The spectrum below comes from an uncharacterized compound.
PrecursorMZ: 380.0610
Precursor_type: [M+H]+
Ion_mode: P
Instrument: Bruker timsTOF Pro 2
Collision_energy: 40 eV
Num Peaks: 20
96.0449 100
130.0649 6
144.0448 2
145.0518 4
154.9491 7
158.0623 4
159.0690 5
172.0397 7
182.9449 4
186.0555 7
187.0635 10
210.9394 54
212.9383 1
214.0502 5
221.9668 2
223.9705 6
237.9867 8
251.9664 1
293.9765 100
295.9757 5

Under [M+H]+, neutral M equals 380.0610 - 1.0073 = 379.0537 Da.
Elemental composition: C16H18BrN3O3, +1.5 ppm, RDBE 9.
Product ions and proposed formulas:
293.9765 C12H9BrNO3+, loss of C4H10N2
237.9867 C10H9BrNO+, loss of C6H10N2O2
210.9394 C8H4BrO2+, loss of C8H15N3O
187.0635 C11H9NO2+, loss of C5H10BrN2O
186.0555 C11H8NO2+, loss of C5H11BrN2O
154.9491 C6H4Br+, loss of C10H15N3O3
96.0449 C5H6NO+, loss of C11H13BrN2O2
Output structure Cc1cc(COc2ccc(C(=O)N3CCC(N)C3)cc2Br)no1, formula C16H18BrN3O3.
Stereoisomers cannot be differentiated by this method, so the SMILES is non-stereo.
